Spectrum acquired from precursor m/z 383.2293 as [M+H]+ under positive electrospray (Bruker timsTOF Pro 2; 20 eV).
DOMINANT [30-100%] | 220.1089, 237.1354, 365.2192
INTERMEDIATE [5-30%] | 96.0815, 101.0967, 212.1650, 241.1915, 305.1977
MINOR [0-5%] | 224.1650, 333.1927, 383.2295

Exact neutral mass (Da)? 382.2216
Exercise: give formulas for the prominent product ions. 365.2192 C18H29N4O4+; 237.1354 C11H17N4O2+; 220.1089 C11H14N3O2+
Precursor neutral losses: H2O (water) to 365.2192
Molecular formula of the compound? C18H30N4O5
Putative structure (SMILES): COC(CC(C)C)C(=O)NCC1(O)CCN(C(=O)Cc2nonc2C)CC1
